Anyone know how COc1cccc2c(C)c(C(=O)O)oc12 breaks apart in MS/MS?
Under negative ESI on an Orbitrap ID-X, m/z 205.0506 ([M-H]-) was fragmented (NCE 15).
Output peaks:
masses <- c(103.055, 119.050, 133.065, 161.060, 177.055, 205.050)
heights <- c(4, 8, 12, 100, 2, 8)
ion <- c("C8H7-", "C8H7O-", "C9H9O-", "C10H9O2-", "C10H9O3-", "C11H9O4-")
